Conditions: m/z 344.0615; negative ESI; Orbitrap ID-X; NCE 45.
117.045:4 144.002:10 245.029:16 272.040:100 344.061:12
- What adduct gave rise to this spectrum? [M-H]-
- What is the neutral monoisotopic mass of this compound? 345.0680
- What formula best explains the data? C17H13ClFN3O2
- Structural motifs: ester, aniline nitrogen, benzene ring, pyrimidine, aryl fluoride, aryl chloride
- Propose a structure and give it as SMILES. CCOC(=O)c1nc(Nc2ccc(F)c(Cl)c2)c2ccccc2n1
